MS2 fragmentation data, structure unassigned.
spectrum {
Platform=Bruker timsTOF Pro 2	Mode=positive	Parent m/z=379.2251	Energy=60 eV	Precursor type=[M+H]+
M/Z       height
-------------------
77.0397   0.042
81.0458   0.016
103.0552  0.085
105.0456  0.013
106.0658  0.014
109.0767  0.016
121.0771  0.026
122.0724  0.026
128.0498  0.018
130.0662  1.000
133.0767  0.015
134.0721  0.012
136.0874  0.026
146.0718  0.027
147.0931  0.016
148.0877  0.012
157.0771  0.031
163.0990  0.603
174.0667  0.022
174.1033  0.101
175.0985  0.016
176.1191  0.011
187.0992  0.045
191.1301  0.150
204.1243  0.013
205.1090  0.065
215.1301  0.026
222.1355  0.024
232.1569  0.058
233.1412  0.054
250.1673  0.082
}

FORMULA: C21H26N6O
SMILES: c1(N2CCC(NCc3cccc4cc[nH]c34)C2)nc(C(=O)NC)nc(C)c1C
